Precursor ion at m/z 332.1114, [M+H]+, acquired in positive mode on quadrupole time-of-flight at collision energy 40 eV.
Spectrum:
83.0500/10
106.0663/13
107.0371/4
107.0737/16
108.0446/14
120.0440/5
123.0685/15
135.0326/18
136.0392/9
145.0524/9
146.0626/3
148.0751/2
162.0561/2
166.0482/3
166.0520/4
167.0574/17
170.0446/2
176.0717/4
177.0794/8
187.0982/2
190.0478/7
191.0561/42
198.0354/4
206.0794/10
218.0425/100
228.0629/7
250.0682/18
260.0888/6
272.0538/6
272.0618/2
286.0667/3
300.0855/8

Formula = C15H16F3NO4
Smiles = COC(=O)c1ccc(NC(=O)C2CCC2)c(OCC(F)(F)F)c1
